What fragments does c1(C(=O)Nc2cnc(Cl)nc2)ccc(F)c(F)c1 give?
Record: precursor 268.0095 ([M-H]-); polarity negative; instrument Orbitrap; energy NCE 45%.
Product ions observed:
41.998|9.2 (CNO-)
65.998|4.3
90.009|5.6 (C4N3-)
93.014|13.7 (C6H2F-)
113.020|100.0 (C6H3F2-)
153.981|13.9 (C5HClN3O-)
240.014|5.8 (C10H5ClF2N3-)
268.008|10.6 (C11H5ClF2N3O-)
